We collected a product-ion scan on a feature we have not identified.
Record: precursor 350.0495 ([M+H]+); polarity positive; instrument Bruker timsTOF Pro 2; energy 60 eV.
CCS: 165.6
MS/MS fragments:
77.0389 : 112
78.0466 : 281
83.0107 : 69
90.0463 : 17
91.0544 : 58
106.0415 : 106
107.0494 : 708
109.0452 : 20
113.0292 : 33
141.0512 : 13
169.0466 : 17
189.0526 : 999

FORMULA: C14H14F3NO2S2
NAME: 2-methyl-4-({[4-(2,2,2-trifluoroethoxy)phenyl]methanesulfinyl}methyl)-1,3-thiazole
SMILES: Cc1nc(CS(=O)Cc2ccc(OCC(F)(F)F)cc2)cs1
